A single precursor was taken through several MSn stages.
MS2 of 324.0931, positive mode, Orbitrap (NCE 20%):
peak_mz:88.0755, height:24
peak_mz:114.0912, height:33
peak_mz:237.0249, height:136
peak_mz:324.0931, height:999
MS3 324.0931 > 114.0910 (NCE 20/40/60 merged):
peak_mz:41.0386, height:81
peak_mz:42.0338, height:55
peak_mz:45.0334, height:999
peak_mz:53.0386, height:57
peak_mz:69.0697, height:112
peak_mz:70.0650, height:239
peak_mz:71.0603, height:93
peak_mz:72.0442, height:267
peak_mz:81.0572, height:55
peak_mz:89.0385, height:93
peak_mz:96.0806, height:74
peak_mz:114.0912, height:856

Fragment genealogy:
C15H19ClN3OS+ -(C9H7ClN2S)-> C6H12NO+
1. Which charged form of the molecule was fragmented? [M+H]+
2. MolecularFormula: C15H18ClN3OS
3. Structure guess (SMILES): OCCN1CCN(c2nc(-c3ccc(Cl)cc3)cs2)CC1
4. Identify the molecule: 2-{4-[4-(4-chlorophenyl)-1,3-thiazol-2-yl]-1-piperazinyl}ethanol
